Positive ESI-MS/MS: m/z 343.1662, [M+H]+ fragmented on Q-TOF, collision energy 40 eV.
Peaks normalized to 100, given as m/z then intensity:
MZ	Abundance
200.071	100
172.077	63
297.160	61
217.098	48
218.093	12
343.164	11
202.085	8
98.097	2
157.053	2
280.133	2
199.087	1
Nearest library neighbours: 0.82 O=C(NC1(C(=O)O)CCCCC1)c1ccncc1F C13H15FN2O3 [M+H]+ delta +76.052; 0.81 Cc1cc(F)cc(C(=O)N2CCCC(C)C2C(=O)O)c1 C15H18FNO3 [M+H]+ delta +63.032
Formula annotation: C19H22N2O4
Annotate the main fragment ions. 297.160 C18H21N2O2+, 217.098 C12H13N2O2+, 202.085 C12H12NO2+, 200.071 C12H10NO2+, 172.077 C11H10NO+
Substructures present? carboxylic acid, amide, methoxy, benzene ring, pyridine
SMILES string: COc1ccc2nc(C)c(C(=O)NC3(C(=O)O)CCCCC3)cc2c1
